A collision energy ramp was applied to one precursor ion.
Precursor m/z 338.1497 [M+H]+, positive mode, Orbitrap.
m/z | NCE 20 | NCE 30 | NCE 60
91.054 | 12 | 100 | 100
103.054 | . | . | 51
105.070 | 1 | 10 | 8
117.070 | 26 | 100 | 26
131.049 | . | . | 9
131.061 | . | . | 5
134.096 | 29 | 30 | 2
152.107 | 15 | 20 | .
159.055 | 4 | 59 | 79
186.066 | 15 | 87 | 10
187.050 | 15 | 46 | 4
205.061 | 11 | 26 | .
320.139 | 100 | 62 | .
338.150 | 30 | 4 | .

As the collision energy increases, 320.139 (C19H18N3O2+) gives way to 91.054 (C7H7+) as the dominant ion.
- Fragment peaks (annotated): 320.139 C19H18N3O2+, 187.050 C10H7N2O2+, 186.066 C10H8N3O+, 159.055 C9H7N2O+, 152.107 C9H14NO+, 134.096 C9H12N+, 117.070 C9H9+, 105.070 C8H9+
- Molecular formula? C19H19N3O3
- Deduced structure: O=C(Cc1n[nH]c(=O)c2ccccc12)NC(CO)Cc1ccccc1
